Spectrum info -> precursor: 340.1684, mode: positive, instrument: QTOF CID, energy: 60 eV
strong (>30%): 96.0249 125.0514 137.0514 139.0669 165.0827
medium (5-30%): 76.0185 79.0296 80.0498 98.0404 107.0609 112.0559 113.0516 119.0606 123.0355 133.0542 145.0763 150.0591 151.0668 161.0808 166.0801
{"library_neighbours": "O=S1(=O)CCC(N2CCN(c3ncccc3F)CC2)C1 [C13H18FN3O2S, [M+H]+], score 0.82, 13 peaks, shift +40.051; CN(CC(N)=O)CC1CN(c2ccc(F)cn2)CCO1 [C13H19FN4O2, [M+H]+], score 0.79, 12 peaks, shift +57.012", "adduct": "[M+H]+", "formula": "C17H18FN7", "fragments": "165.0827 C9H10FN2+, 161.0808 C8H9N4+, 139.0669 C7H8FN2+, 137.0514 C7H6FN2+, 125.0514 C6H6FN2+, 123.0355 C6H4FN2+, 113.0516 C5H6FN2+, 96.0249 C5H3FN+", "smiles": "Fc1cccnc1N1CCN(c2ccc3nnc(C4CC4)n3n2)CC1"}
